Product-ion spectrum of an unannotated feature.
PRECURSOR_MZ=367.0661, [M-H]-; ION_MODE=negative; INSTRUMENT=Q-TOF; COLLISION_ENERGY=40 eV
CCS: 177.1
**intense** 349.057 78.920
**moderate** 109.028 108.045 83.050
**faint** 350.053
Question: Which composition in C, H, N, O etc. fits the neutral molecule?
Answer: C16H21BrN2O3
Question: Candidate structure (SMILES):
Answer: CC(C)(CC(=O)NC1CCN(c2ccccc2Br)C1)C(=O)O
